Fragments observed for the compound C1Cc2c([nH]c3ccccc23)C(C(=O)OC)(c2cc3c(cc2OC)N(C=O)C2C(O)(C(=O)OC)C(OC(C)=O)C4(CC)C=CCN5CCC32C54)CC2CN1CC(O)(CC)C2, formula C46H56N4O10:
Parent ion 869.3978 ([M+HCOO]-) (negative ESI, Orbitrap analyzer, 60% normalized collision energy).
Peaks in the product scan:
(59.0133 : 100.0)[C2H3O2-] (122.0970 : 12.5)[C8H12N-] (162.0910 : 12.6)
